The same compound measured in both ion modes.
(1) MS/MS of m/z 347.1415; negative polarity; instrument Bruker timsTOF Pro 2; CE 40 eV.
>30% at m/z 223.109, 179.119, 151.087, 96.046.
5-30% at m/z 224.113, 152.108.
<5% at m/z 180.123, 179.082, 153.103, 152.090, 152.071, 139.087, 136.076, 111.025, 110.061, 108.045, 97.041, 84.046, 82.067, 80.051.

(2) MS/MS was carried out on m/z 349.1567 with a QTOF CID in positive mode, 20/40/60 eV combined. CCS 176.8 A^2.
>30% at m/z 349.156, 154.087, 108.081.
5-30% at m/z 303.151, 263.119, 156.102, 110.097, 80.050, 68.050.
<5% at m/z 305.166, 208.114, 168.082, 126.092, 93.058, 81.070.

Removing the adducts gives 348.1488 from 347.1415 as [M-H]-, 348.1494 from 349.1567 as [M+H]+.
From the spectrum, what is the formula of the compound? C18H21FN2O4
Determine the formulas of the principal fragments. from the [M+H]+ precursor, 303.151 C17H20FN2O2+; 263.119 C14H16FN2O2+; 154.087 C8H12NO2+; 110.097 C7H12N+; 108.081 C7H10N+
Tentative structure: O=C(O)C1CCC(C(=O)N2CCOc3ccc(F)cc3C2)N1C1CC1
